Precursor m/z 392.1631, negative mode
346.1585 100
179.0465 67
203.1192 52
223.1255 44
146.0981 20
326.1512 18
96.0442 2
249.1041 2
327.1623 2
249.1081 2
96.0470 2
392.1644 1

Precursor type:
[M+HCOO]-
Elemental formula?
C18H22FN3O3
Note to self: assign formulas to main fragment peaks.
346.1585 C18H21FN3O3-, 326.1512 C18H20N3O3-, 223.1255 C12H16FN2O-, 203.1192 C12H15N2O-, 179.0465 C8H7N2O3-
Present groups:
amide; urea; benzene ring; furan; aryl fluoride
Elucidated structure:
CC(C)(CNC(=O)CNC(=O)NCc1ccco1)c1ccccc1F
Which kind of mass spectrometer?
Bruker timsTOF Pro 2
Collision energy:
20 eV
CCS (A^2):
189.2
